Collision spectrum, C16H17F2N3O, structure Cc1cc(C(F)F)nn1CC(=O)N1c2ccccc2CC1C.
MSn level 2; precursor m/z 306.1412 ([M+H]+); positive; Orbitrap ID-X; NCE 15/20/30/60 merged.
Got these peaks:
strong (>30%): 306.1414 145.0570
medium (5-30%): 286.1352 146.0962 131.0728 118.0650
weak (<5%): 156.0804 129.0697 98.0398 97.0446 95.0601 77.0194
